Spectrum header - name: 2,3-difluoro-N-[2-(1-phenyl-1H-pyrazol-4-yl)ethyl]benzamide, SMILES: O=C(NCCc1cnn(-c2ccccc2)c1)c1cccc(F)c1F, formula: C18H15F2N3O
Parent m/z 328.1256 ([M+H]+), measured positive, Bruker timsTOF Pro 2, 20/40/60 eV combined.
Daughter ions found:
major [above 30% of base peak]:
141.0154 [C7H3F2O+], 171.0925, 328.1264
moderate [5-30%]:
77.0387 [C6H5+], 104.0498, 113.0202 [C6H3F2+], 130.0656, 143.0713, 144.0810, 156.0686
minor [below 5%]:
155.0613
CCS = 173.2
